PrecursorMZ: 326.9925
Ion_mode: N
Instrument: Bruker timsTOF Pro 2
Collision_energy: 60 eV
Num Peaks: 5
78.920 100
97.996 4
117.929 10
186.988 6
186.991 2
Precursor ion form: [M-H]-
Calculate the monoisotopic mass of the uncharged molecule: 327.9993
Precursor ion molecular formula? C11H12BrN4OS-
Product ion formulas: 186.988 C6H8BrN2-, 97.996 C3H2N2S-, 78.920 Br-
Peak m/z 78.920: Br-
Product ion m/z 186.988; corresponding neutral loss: C5H4N2OS
Key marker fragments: 78.920 = bromide
So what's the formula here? C11H13BrN4OS
Determine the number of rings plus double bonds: 7
Present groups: amide, pyrazole, thiazole, aryl bromide
What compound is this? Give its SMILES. Cc1cnc(NC(=O)c2[nH]nc(C(C)C)c2Br)s1
